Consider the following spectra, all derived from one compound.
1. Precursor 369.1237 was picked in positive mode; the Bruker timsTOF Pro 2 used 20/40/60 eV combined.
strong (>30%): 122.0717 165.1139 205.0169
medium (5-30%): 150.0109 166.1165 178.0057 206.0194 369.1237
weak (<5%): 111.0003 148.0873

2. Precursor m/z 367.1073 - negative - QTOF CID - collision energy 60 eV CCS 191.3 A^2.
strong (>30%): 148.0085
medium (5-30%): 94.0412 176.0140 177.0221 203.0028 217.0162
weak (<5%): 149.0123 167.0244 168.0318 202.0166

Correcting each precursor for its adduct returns 368.1164 from 369.1237 as [M+H]+; 368.1146 from 367.1073 as [M-H]-.
FORMULA	C18H17ClN6O
FRAGMENTS	from the [M-H]- precursor, 217.0162 C11H6ClN2O-, 203.0028 C10H4ClN2O-, 202.0166 C10H5ClN3-, 177.0221 C9H6ClN2-, 94.0412 C4H4N3-
SMILES	O=C(c1c[nH]nc1-c1ccc(Cl)cc1)N1CCN(c2ncccn2)CC1
NAME	2-{4-[3-(4-chlorophenyl)-1H-pyrazole-4-carbonyl]piperazin-1-yl}pyrimidine
